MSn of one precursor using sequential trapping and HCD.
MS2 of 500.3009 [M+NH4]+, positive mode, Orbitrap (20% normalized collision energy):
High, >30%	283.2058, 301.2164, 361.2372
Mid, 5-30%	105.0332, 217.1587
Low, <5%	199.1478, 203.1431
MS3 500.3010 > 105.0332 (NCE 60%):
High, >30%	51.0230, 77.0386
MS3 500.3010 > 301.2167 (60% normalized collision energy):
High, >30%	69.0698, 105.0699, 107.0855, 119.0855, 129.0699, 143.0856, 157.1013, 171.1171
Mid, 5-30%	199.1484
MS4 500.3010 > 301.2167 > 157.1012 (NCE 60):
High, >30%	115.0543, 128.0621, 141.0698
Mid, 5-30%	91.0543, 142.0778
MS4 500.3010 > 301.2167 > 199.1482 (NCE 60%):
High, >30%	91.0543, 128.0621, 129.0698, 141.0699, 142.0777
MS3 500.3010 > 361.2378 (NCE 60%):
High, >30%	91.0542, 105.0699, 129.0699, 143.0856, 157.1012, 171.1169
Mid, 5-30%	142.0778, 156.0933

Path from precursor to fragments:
C29H42NO6+ -(C22H37NO5)-> C7H5O+
C29H42NO6+ -(C9H13NO4)-> C20H29O2+ -(C8H16O2)-> C12H13+
C29H42NO6+ -(C9H13NO4)-> C20H29O2+ -(C5H10O2)-> C15H19+
C29H42NO6+ -(C7H9NO2)-> C22H33O4+
Formula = C29H38O6
Class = Diterpenoids
Smiles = CC(=O)OC1C(OC(=O)c2ccccc2)C2C(C)(C)CC(=O)CC2(C)C23CCC(C)(C2)C(O)CC13
